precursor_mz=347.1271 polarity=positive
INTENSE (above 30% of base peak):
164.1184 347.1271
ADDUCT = [M+H]+
FORMULA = C17H19ClN4O2
FRAGMENTS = 164.1184 C9H14N3+
SMILES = COc1cc(NC(=O)N2CCN(c3ccncc3)CC2)ccc1Cl
INSTRUMENT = Orbitrap ID-X
COLLISION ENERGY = NCE 20%
